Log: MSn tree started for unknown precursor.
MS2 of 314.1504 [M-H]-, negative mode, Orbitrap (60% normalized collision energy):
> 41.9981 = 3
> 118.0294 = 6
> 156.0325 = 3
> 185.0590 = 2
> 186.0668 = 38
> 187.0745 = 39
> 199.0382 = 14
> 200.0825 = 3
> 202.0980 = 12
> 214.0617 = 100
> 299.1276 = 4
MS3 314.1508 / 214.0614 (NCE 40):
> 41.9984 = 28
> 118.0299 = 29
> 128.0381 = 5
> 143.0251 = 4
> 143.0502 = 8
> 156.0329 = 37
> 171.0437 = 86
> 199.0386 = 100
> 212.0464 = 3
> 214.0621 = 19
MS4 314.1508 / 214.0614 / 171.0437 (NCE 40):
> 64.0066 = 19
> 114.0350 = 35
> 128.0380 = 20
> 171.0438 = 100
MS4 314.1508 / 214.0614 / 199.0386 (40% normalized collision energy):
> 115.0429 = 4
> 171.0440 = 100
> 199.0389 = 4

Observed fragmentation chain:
C17H20N3O3-, minus C6H12O gives C11H8N3O2-, minus C2H3O gives C9H5N3O-
C17H20N3O3-, minus C6H12O gives C11H8N3O2-, minus CH3 gives C10H5N3O2-
Question: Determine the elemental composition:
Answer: C17H21N3O3
Question: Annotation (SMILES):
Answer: c1(NC(=O)C2CCOCC2)cc(-c2cccc(OC)c2)nn1C
